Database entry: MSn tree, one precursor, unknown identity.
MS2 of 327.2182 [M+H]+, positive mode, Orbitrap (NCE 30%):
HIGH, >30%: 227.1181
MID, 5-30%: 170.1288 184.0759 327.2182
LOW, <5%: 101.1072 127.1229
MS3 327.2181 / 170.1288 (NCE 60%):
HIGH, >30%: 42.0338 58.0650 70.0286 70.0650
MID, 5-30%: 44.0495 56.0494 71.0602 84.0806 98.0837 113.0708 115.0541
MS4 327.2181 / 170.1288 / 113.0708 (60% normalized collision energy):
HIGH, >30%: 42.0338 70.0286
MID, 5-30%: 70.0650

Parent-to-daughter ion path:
C19H27N4O+, minus C11H11N gives C8H16N3O+, minus C3H7N gives C5H9N2O+
{"formula": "C19H26N4O", "smiles": "c1c(-c2ccccc2)cc(C(=O)NCCN2CCN(C)CC2)n1C", "name": "1-METHYL-N-[2-(4-METHYLPIPERAZIN-1-YL)ETHYL]-4-PHENYL-1H-PYRROLE-2-CARBOXAMIDE"}
